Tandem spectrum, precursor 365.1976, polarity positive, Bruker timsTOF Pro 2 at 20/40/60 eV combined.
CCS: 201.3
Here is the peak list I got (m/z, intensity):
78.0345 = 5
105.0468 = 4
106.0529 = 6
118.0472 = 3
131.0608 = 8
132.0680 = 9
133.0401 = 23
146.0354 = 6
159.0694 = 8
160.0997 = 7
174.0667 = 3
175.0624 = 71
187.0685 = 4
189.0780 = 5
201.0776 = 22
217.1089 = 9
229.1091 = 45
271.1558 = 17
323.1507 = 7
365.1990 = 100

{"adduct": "[M+H]+", "formula": "C21H24N4O2", "smiles": "CC(C)c1noc(-c2ccnc(N3CCC(Oc4ccccc4)CC3)c2)n1"}
